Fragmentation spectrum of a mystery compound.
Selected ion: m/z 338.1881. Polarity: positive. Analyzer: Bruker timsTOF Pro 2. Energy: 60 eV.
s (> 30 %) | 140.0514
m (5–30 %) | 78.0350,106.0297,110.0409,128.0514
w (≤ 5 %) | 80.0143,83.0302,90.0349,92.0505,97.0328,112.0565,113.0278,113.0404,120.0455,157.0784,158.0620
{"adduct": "[M+H]+", "neutral_mass": "337.1802", "fragments": "157.0784 C7H10FN2O+; 140.0514 C7H7FNO+; 128.0514 C6H7FNO+; 112.0565 C6H7FN+; 110.0409 C6H5FN+", "formula": "C17H24FN3O3", "rdbe": "7", "groups": "methoxy, urea, pyridine, aryl fluoride", "smiles": "COc1ccnc(CNC(=O)NC2CC3(COC(C)(C)C3)C2)c1F"}
